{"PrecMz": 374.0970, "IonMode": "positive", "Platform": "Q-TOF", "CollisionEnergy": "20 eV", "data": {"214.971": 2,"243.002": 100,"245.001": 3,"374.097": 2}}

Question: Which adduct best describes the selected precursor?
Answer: [M+H]+
Question: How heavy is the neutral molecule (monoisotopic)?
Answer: 373.0889
Question: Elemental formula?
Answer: C16H24BrNO4
Question: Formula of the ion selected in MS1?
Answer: C16H25BrNO4+
Question: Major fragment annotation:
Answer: 243.002 C10H12BrO2+
Question: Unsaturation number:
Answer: 5
Question: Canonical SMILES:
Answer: CCOc1cc(CNCC2(O)CCOCC2)cc(Br)c1OC
